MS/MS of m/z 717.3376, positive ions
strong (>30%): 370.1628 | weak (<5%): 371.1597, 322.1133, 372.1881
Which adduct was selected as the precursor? [2M+Na]+. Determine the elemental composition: C19H25NO5. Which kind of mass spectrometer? Bruker timsTOF Pro 2. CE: 20 eV. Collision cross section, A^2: 249.2.
